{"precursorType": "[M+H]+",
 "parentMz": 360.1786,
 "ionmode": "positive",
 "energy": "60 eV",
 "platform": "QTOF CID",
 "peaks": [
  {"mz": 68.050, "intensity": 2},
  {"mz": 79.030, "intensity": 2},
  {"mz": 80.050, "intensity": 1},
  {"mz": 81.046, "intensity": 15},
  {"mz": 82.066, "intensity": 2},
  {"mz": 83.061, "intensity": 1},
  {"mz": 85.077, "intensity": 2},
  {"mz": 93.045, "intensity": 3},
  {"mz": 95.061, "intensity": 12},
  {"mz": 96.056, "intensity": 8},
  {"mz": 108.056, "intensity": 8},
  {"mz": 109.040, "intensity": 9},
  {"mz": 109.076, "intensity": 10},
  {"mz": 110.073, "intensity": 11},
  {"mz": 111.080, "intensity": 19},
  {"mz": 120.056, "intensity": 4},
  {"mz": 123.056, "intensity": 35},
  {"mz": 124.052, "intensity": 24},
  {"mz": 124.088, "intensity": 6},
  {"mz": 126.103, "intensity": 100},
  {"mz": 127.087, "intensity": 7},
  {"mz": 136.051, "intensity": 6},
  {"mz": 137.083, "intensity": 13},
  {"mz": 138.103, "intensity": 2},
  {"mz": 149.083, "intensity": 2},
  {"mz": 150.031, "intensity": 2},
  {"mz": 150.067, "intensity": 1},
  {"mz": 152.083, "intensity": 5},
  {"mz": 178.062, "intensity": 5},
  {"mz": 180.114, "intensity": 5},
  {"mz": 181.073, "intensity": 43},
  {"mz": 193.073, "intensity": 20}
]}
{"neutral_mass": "359.1706", "formula": "C16H21N7O3", "fragments": "193.073 C8H9N4O2+, 181.073 C7H9N4O2+, 137.083 C6H9N4+, 126.103 C6H12N3+, 123.056 C6H7N2O+", "smiles": "Cc1nn(C)c(NC(=O)CCn2cnc3c2c(=O)n(C)c(=O)n3C)c1C"}
